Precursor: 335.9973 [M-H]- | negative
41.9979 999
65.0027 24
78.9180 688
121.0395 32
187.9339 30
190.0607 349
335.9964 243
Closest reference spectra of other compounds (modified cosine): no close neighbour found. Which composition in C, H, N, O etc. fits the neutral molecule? C13H12BrN3O3. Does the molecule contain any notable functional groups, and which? amide; pyridine; furan; aryl bromide. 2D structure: O=C(NCCNC(=O)c1ccc(Br)o1)c1cccnc1. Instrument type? Orbitrap ID-X. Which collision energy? NCE 20.
